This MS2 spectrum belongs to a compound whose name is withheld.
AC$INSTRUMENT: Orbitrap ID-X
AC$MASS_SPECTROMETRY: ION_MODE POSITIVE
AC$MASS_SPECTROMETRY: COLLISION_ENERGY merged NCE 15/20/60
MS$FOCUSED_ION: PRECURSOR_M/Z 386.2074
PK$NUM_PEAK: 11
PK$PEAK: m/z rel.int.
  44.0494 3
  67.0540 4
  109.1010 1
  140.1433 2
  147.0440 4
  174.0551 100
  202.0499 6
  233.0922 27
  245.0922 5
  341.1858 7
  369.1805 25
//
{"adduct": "[M+H]+", "neutral_losses": "H3N (ammonia) to 369.1805; CH3NO (formamide (or NH3 + CO)) to 341.1858", "formula": "C21H27N3O4", "smiles": "Cc1ccc2c(c1)C(=O)N(CC(=O)N(CCC1CCCCC1)CC(N)=O)C2=O"}
